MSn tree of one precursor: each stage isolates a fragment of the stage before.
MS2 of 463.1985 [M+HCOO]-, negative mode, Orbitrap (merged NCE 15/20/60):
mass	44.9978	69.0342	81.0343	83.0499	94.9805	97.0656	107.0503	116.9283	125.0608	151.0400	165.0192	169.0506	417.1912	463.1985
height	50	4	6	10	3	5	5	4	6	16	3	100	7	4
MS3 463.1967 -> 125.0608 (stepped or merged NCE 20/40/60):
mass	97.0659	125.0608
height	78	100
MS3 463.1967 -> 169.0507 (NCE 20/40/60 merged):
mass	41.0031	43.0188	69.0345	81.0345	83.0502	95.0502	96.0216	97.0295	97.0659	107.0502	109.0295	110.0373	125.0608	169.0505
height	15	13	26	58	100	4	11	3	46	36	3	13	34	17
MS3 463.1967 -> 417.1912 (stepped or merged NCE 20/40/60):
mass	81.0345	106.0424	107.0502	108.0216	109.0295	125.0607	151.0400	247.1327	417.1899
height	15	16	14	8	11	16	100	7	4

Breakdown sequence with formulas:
C24H31O9- -(C17H22O7)-> C7H9O2-
C24H31O9- -(C16H22O5)-> C8H9O4-
C24H31O9- -(CH2O2)-> C23H29O7-
1. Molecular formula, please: C23H30O7
2. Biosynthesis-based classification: Terpenoids; Sesquiterpenoids; Drimane sesquiterpenoids
3. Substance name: (E,E)-6-carbonyl-7-hydroxy-2,4-octadienoic acid 6-strobilactone-B ester
4. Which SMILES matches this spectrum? CC(O)C(=O)C=CC=CC(=O)OC1C=C2COC(=O)C2(O)C2(C)CCCC(C)(C)C12
5. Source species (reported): Aspergillus ustus
